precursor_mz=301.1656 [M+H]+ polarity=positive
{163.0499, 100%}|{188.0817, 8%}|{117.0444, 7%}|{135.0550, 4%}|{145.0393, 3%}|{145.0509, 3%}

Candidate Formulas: C12H25FO7 (-0.4 ppm), C16H20N4O2 (-1.0 ppm), C11H21ClN8 (+1.8 ppm), C8H22ClFN8O (-2.0 ppm), C9H17FN10O (+4.1 ppm); 15 CHNOPSFCl formulas within 5 ppm
Formula: C16H20N4O2
Smiles: c1c(C(=O)N2CCNC(=O)C2CC(C)C)[nH]c2ccncc12
Instrument: Orbitrap ID-X
Collision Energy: NCE 45%
